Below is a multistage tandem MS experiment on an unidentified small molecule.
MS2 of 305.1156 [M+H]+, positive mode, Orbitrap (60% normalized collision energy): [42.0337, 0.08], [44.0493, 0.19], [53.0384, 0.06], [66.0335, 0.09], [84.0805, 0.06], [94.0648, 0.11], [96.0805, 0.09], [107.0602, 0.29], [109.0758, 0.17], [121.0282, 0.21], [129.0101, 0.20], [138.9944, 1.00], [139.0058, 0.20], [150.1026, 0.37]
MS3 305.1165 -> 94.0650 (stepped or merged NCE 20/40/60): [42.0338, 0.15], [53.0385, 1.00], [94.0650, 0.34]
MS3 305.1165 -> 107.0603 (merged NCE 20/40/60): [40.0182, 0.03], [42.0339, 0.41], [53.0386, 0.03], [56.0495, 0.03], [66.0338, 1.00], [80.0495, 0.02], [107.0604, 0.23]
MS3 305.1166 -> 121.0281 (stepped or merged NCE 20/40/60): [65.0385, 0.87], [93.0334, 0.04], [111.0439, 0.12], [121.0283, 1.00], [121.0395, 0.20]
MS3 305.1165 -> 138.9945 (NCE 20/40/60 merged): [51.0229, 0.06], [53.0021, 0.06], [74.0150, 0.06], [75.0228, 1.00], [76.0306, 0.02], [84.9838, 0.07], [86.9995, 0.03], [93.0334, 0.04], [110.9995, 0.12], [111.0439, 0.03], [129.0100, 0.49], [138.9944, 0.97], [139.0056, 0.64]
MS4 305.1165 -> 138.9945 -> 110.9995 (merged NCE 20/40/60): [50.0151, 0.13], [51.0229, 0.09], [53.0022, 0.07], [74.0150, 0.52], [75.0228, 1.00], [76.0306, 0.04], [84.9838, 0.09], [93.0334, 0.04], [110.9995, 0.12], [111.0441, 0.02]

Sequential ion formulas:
C15H18ClN4O+ -(C9H10ClN3O)-> C6H8N+
C15H18ClN4O+ -(C9H11ClN2O)-> C6H7N2+
C15H18ClN4O+ -(C8H14N4)-> C7H4ClO+ -(CO)-> C6H4Cl+
formula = C15H17ClN4O
smiles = Cc1cc(N(C)C)nc(CNC(=O)c2cccc(Cl)c2)n1
